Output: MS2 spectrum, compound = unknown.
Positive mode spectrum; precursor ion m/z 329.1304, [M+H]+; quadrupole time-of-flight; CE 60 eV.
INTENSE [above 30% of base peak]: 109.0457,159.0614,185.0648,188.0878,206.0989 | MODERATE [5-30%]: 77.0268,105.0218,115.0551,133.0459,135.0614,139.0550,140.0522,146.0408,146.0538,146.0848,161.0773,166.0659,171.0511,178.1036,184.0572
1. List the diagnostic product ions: 109.0457 = fluorobenzyl
2. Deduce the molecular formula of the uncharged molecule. C18H17FN2O3
3. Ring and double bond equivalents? 11
4. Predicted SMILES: C1CC(Cc2cccc(F)c2)N(C(=O)c2ccc(C(=O)O)nc2)C1
